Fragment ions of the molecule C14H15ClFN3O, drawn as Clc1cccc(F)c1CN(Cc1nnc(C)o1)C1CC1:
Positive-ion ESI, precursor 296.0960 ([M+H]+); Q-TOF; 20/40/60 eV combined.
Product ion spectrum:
107.029;9 <C7H4F+>,
108.037;6 <C7H5F+>,
143.006;100 <C7H5ClF+>,
212.064;35 <C11H12ClFN+>,
237.059;11,
296.097;4 <C14H16ClFN3O+>
CCS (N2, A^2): 161.3
